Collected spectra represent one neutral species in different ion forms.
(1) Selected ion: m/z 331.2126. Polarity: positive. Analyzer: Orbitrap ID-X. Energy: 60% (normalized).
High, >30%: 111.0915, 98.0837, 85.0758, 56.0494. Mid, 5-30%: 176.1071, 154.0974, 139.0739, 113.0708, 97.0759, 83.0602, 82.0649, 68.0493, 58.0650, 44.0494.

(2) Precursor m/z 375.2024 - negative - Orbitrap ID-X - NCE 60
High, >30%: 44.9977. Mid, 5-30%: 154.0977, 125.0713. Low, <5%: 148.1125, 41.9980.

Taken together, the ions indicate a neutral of 330.2053 from 331.2126 as [M+H]+; 330.2042 from 375.2024 as [M+HCOO]-.
- Neutral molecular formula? C18H26N4O2
- Determine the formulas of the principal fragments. from the [M+H]+ precursor, 111.0915 C6H11N2+; 98.0837 C5H10N2+; 97.0759 C5H9N2+; 85.0758 C4H9N2+; 56.0494 C3H6N+
- Annotation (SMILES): CC(C)(C)c1ccc(NC(=O)N2CC(N3CCNC(=O)C3)C2)cc1
